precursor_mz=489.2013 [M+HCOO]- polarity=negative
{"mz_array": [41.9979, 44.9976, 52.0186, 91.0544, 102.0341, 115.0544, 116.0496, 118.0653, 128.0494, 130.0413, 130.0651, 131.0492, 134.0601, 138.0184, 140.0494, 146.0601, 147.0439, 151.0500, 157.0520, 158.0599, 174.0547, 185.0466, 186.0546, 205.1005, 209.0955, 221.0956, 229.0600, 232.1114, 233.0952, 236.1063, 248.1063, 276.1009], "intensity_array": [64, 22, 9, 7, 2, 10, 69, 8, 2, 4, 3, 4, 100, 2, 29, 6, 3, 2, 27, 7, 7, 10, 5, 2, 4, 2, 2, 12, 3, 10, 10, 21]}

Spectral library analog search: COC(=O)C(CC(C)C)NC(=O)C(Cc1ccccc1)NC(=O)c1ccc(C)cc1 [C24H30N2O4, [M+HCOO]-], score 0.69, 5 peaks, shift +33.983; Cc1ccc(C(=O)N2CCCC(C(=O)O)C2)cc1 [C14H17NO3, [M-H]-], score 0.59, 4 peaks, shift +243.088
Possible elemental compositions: C16H30F2N4O8 (-0.2 ppm), C30H30ClF (+2.5 ppm), C27H28N2O4 (-4.1 ppm); 78 CHNOPSFCl formulas within 5 ppm
Which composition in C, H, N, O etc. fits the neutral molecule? C27H28N2O4
Inferred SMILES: c1ccccc1CC(NC(=O)c1ccc(C)cc1)C(=O)NC(Cc1ccccc1)C(=O)OC
Which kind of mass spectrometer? Orbitrap ID-X
Which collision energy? NCE 60
